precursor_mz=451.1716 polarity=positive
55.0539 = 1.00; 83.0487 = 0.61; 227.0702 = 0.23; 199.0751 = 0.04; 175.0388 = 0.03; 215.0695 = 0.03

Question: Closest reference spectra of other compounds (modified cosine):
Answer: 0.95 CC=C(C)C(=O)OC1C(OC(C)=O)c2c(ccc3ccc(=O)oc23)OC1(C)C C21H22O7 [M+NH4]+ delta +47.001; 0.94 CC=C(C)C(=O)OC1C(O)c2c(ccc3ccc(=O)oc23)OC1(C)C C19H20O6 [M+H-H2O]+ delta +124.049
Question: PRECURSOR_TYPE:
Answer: [M+Na]+
Question: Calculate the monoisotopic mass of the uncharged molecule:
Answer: 428.1835
Question: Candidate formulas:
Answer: C24H28O7 (-2.6 ppm), C16H29FN2O10 (+4.1 ppm), C13H24F4N10S (-4.3 ppm), C17H34ClN2O6P (-4.5 ppm); 78 CHNOPSFCl formulas within 5 ppm
Question: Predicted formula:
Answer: C24H28O7
Question: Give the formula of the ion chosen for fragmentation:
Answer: C24H28NaO7+
Question: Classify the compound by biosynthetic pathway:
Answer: Shikimates and Phenylpropanoids > Coumarins
Question: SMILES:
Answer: O=c1ccc2ccc3c(c2o1)C(OC(=O)CC(C)C)C(OC(=O)C(C)=CC)C(C)(C)O3
Question: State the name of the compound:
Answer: Praeruptorin E
Question: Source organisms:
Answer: Rhinacanthus nasutus
Question: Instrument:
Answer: Orbitrap ID-X
Question: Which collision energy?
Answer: NCE 60
